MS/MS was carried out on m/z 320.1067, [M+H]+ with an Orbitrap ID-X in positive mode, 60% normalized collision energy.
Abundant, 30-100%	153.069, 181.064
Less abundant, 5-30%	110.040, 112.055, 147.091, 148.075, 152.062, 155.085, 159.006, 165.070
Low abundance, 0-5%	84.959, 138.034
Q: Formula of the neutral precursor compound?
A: C20H14FNO2
Q: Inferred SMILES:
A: c1cccc2c1ccc1occ(CC(=O)Nc3ccccc3F)c12
